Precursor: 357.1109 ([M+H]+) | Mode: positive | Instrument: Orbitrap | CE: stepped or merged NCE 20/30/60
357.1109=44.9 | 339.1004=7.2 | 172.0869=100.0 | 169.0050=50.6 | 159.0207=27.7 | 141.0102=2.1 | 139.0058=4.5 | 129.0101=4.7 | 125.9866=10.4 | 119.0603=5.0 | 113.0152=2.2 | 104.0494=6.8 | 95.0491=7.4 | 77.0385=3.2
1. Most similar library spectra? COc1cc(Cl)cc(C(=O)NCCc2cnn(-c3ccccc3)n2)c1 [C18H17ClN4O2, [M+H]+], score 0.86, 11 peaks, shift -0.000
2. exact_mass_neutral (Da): 356.1040
3. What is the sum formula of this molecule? C18H17ClN4O2
4. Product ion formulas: 339.1004 C18H16ClN4O+, 172.0869 C10H10N3+, 169.0050 C8H6ClO2+, 125.9866 C6H3ClO+, 104.0494 C7H6N+
5. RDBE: 12
6. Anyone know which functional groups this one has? amide, methoxy, benzene ring, aryl chloride
7. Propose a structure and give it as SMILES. COc1cc(Cl)cc(C(=O)NCCc2nc(-c3ccccc3)n[nH]2)c1
